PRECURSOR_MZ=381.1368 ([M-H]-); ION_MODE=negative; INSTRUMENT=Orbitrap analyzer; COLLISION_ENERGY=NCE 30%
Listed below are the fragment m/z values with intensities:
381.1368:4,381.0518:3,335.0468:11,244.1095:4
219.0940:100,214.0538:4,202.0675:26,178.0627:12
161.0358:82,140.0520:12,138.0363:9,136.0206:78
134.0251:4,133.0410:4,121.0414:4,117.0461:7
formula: C20H19FN4O3
smiles: O=C(NCC(=O)N1CCC(c2noc3cc(F)ccc23)CC1)c1cccnc1
